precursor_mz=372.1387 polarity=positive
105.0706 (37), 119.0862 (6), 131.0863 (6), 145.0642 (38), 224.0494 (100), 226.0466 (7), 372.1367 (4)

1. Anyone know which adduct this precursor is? [M+H]+
2. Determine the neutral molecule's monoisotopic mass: 371.1304
3. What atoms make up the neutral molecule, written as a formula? C19H21N3O3S
4. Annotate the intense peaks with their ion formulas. 145.0642 C10H9O+; 131.0863 C10H11+; 105.0706 C8H9+
5. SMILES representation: Cc1ccccc1CC(CO)Nc1ncnc2ccc(S(C)(=O)=O)cc12
6. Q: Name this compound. 2-[(6-methanesulfonylquinazolin-4-yl)amino]-3-(2-methylphenyl)propan-1-ol
7. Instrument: Bruker timsTOF Pro 2
8. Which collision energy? 40 eV
9. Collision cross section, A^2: 185.9
